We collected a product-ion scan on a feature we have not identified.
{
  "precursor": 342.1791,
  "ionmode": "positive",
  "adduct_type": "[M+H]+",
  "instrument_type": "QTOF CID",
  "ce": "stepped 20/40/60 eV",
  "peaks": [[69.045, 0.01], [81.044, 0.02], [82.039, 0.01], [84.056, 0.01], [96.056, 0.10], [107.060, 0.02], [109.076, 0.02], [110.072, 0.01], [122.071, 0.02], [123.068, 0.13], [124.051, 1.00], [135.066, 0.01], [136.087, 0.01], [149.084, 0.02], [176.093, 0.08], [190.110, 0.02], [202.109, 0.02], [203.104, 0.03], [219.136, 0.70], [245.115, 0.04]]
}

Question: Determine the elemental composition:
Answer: C15H19N9O
Question: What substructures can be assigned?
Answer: aniline nitrogen, urea, piperazine, pyrazole
Question: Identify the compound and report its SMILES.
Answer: Cc1nc2cncc(N3CCN(C(=O)Nc4ccn(C)n4)CC3)n2n1
Question: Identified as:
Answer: N-(1-methyl-1H-pyrazol-3-yl)-4-{2-methyl-[1,2,4]triazolo[1,5-a]pyrazin-5-yl}piperazine-1-carboxamide
